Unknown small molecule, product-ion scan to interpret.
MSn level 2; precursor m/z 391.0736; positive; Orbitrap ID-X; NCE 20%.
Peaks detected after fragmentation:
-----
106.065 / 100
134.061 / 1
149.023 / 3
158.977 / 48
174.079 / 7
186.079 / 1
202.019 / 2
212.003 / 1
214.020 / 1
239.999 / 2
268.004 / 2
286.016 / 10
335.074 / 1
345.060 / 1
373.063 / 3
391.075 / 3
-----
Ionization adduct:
[M+H]+
Formula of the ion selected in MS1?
C18H17Cl2N4O2+
What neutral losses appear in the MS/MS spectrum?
H2O (water) to 373.063
Suggest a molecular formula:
C18H16Cl2N4O2
RDB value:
12
Any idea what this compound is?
SCD inhibitor 1
Predicted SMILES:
Cc1c(C(=O)Nc2ccc(CO)cc2)nnn1Cc1ccc(Cl)c(Cl)c1
